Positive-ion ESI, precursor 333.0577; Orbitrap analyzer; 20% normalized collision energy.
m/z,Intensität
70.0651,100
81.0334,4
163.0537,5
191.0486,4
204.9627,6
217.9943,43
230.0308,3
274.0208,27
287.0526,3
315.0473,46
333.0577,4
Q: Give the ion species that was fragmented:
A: [M+H]+
Q: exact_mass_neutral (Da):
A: 332.0501
Q: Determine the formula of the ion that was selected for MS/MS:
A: C12H17N2O5S2+
Q: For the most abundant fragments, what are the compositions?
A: 315.0473 C12H15N2O4S2+; 274.0208 C10H12NO4S2+; 217.9943 C7H8NO3S2+; 204.9627 C6H5O4S2+; 191.0486 C6H11N2O3S+; 163.0537 C5H11N2O2S+; 81.0334 C5H5O+; 70.0651 C4H8N+
Q: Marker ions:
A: 70.0651 = pyrrolinium (proline/pyrrolidine immonium)
Q: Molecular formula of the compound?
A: C12H16N2O5S2
Q: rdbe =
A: 6
Q: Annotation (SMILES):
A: CNC(=O)C1CCCN1S(=O)(=O)c1c(C)csc1C(=O)O
